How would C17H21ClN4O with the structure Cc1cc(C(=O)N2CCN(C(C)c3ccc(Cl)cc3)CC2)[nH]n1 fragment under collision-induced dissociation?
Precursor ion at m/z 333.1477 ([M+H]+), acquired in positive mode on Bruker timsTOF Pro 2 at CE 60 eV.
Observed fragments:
Small, <5%: 102.0465 [C8H6+] / 152.0820 [C7H10N3O+] | Medium, 5-30%: 139.0314 [C8H8Cl+] / 108.0561 [C5H6N3+] / 87.0918 [C4H11N2+] | Large, >30%: 103.0544 [C8H7+] / 109.0398 [C5H5N2O+] / 77.0385 [C6H5+]
Ion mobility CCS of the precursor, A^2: 184.4
